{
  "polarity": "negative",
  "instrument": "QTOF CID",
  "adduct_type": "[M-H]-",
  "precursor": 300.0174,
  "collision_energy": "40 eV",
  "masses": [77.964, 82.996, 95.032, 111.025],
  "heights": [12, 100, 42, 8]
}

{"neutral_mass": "301.0243", "formula": "C12H12FNO3S2", "rdbe": "7", "groups": "methoxy; sulfonamide; benzene ring; thiophene; aryl fluoride", "smiles": "COc1cc(F)ccc1S(=O)(=O)NCc1cccs1"}
